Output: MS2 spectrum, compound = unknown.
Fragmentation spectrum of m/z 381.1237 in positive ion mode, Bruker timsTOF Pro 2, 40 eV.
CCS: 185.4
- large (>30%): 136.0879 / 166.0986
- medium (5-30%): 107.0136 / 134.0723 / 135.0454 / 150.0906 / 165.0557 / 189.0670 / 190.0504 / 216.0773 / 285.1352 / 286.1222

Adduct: [M+H]+
Elemental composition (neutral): C16H20N4O5S
Resolved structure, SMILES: COCc1nc2n(n1)CCCC2NS(=O)(=O)c1cccc2c1OCCO2
